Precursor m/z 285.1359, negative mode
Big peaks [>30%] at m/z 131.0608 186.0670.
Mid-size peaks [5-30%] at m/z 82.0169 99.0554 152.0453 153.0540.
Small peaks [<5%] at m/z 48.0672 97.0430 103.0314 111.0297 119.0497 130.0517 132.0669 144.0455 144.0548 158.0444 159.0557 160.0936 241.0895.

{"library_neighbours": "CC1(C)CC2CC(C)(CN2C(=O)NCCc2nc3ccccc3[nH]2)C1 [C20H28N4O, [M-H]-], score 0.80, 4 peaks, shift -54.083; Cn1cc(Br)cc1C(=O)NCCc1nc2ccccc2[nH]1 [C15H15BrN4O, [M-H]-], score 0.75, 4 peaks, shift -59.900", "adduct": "[M-H]-", "neutral_mass": "286.1430", "formula": "C15H18N4O2", "fragments": "186.0670 C10H8N3O-; 152.0453 C6H6N3O2-; 82.0169 C3H2N2O-", "smiles": "N(CC)C(=O)Cc1nc(C2(c3ccncc3)CCC2)no1", "instrument": "Bruker timsTOF Pro 2", "collision_energy": "40 eV", "ccs": "171.5"}
